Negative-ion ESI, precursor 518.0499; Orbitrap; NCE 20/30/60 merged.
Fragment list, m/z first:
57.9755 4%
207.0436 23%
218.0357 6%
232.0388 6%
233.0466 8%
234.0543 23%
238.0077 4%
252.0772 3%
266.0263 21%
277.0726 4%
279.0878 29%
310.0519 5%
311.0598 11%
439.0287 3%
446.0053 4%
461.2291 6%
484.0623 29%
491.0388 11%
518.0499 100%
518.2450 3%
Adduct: [M-H]-
Formula: C25H18ClN5O2S2
Smiles: N#Cc1c(N)nc(SCc2csc(-c3ccc(Cl)cc3)n2)c(C#N)c1-c1ccc(OCCO)cc1
Name: Capadenoson
